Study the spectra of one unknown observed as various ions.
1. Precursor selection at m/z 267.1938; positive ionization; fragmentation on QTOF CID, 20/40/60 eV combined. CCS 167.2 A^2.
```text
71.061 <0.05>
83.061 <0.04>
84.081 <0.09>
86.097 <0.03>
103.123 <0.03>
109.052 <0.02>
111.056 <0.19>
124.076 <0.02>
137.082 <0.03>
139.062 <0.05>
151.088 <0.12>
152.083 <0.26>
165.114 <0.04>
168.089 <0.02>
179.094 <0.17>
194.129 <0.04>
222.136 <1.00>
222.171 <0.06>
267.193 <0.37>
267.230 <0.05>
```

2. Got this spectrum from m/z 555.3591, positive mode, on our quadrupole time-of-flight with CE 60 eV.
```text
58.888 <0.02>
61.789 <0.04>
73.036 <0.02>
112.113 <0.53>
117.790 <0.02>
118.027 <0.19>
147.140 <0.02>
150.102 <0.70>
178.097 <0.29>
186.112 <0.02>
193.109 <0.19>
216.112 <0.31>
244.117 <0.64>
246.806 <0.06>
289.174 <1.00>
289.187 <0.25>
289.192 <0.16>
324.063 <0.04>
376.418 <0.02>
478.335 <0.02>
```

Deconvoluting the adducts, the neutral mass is 266.1865 from 267.1938 as [M+H]+, 266.1849 from 555.3591 as [2M+Na]+.
Question: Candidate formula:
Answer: C12H22N6O
Question: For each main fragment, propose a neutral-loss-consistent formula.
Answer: from the [M+H]+ precursor, 222.171 C11H20N5+; 222.136 C10H16N5O+; 179.094 C8H11N4O+; 111.056 C5H7N2O+; 84.081 C5H10N+
Question: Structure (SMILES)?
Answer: CN(C)C(CNC(=O)c1cn(CCN)nn1)C1CC1
Question: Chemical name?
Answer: 1-(2-aminoethyl)-N-[2-cyclopropyl-2-(dimethylamino)ethyl]-1H-1,2,3-triazole-4-carboxamide
